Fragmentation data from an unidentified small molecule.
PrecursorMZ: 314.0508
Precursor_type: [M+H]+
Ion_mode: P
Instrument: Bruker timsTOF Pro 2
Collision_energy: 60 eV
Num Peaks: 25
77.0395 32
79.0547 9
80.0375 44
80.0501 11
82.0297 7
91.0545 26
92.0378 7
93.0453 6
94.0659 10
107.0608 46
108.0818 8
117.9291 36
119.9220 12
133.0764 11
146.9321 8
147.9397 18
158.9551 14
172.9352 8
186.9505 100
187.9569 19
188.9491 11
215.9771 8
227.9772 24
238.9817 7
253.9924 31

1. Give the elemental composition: C12H16BrN3O2
2. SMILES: COc1nc(N2CCC(O)(C3CC3)C2)ncc1Br
